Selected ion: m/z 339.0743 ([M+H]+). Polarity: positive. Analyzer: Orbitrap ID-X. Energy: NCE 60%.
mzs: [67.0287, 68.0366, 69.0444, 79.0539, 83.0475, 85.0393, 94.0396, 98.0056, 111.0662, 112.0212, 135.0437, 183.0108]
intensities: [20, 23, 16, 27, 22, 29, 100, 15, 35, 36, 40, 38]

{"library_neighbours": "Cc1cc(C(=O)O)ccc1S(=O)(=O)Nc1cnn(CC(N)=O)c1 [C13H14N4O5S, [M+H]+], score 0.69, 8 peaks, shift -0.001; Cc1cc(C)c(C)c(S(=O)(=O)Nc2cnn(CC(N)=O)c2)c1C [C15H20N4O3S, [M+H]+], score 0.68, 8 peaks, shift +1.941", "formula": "C13H14N4O5S", "precursor_ion": "C13H15N4O5S+", "smiles": "c1cc(S(=O)(=O)Nc2cnn(CC(N)=O)c2)cc(C)c1C(=O)O", "name": "4-{[1-(carbamoylmethyl)-1H-pyrazol-4-yl]sulfamoyl}-2-methylbenzoic acid"}
